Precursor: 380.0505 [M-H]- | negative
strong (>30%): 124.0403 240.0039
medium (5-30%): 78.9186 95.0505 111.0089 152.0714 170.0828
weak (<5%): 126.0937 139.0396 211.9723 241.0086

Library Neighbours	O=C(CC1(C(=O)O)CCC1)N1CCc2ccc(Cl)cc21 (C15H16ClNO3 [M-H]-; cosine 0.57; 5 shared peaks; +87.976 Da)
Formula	C17H20BrNO4
Fragments	240.0039 C10H11BrNO-; 211.9723 C8H7BrNO-; 170.0828 C8H12NO3-; 152.0714 C8H10NO2-; 124.0403 C6H6NO2-; 111.0089 C5H3O3-; 95.0505 C6H7O-; 78.9186 Br-
Smiles	CN(C(=O)CC1(C(=O)O)CCC1)C1CCOc2ccc(Br)cc21
Name	1-{[(6-bromo-3,4-dihydro-2H-1-benzopyran-4-yl)(methyl)carbamoyl]methyl}cyclobutane-1-carboxylic acid
Instrument	Bruker timsTOF Pro 2
Collision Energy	40 eV
Ccs	180.8
